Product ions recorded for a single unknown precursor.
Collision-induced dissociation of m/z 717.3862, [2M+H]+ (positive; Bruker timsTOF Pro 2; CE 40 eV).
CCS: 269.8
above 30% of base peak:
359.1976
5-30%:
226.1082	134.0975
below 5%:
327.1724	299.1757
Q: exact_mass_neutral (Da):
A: 358.1893
Q: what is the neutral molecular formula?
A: C20H26N2O4
Q: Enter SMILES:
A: COC(=O)C1CCCCN1C(=O)C1CC(=O)N(c2cccc(C)c2C)C1
